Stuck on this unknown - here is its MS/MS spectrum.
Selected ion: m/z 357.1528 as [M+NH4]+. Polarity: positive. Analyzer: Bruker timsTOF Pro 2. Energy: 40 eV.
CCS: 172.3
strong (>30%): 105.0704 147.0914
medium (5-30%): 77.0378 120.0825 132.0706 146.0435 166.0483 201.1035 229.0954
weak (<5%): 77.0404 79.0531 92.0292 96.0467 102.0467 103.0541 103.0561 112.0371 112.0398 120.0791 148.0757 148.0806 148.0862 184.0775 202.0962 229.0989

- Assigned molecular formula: C16H16F3N3O2
- Name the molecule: 4-{3-[(4-methylphenyl)methyl]-1,2,4-oxadiazol-5-yl}-1-(2,2,2-trifluoroethyl)pyrrolidin-2-one
- In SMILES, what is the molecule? Cc1ccc(Cc2noc(C3CC(=O)N(CC(F)(F)F)C3)n2)cc1
